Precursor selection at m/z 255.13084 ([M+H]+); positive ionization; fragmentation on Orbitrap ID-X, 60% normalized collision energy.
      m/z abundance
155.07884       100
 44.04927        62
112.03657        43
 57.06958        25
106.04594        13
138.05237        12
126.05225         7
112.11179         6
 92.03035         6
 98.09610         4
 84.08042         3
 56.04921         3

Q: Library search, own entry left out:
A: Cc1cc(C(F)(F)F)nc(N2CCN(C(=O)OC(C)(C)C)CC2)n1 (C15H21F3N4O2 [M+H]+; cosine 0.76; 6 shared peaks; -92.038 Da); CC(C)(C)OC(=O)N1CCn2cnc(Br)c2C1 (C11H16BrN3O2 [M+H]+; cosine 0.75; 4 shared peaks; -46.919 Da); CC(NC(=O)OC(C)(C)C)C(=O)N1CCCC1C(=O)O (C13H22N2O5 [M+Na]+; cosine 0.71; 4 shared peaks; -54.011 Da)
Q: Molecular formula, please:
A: C10H17F3N2O2
Q: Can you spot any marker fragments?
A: 57.06958 = butyl cation
Q: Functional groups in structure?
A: secondary amine, carbamate, piperazine, trifluoromethyl
Q: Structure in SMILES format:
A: C(C)(C)(C)OC(=O)N1CCNC(C(F)(F)F)C1
